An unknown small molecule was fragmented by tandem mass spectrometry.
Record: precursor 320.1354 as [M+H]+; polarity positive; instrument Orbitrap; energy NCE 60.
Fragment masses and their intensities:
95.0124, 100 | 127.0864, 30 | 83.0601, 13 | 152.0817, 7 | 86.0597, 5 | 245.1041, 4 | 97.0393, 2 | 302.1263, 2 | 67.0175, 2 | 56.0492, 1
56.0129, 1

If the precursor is [M+H]+, then M = 320.1354 - 1.0073 = 319.1281 Da.
Exam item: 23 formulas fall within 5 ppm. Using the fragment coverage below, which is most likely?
C14H17N5O4 +0.2 ppm, 99%
C9H18ClN9O2 +2.9 ppm, 99%
C11H18FN5O5 -3.4 ppm, 100%
C13H21NO8 +4.4 ppm, 65%
C12H22N3O5P -5.0 ppm, 100%
Equal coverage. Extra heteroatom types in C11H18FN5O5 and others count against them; C14H17N5O4 stands (+0.2 ppm, RDBE 9).
Main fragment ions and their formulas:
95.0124 C5H3O2+, loss of C9H15N5O2
86.0597 C4H8NO+, loss of C10H10N4O3
Suggested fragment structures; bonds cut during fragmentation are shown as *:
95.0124 *C(=O)c1ccoc1
86.0597 *N1CCOCC1
ID: N1(c2nc(CNC(=O)c3ccoc3)nc(OC)n2)CCOCC1  FORMULA: C14H17N5O4
